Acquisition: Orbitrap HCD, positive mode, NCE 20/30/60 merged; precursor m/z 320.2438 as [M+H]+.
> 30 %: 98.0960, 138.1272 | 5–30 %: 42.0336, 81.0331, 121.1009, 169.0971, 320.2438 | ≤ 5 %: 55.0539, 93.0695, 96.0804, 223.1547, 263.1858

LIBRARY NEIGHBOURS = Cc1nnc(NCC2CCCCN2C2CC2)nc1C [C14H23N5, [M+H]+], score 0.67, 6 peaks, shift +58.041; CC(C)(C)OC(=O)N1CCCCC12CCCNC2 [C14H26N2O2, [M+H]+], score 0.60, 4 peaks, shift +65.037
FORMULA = C17H29N5O
RDBE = 6
SMILES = CC1(C)CC(=NNC(=O)c2cc(C(C)(C)C)[nH]n2)CC(C)(C)N1
NAME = 3-tert-butyl-N'-(2,2,6,6-tetramethyl-4-piperidinylidene)-1H-pyrazole-5-carbohydrazide
